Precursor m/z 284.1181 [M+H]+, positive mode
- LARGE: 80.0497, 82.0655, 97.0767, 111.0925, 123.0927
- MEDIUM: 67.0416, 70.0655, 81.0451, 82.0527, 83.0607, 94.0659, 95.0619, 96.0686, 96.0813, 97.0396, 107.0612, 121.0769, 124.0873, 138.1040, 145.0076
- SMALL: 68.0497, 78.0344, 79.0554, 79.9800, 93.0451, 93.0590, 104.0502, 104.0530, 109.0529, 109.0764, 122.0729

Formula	C11H17N5O2S
Fragments	123.0927 C7H11N2+, 111.0925 C6H11N2+, 97.0767 C5H9N2+, 94.0659 C6H8N+, 80.0497 C5H6N+
Smiles	Cc1nn(C)c(C)c1CNS(=O)(=O)c1cnn(C)c1
Name	1-methyl-N-[(1,3,5-trimethyl-1H-pyrazol-4-yl)methyl]-1H-pyrazole-4-sulfonamide
Instrument	Bruker timsTOF Pro 2
Collision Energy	60 eV
Ccs	163.2
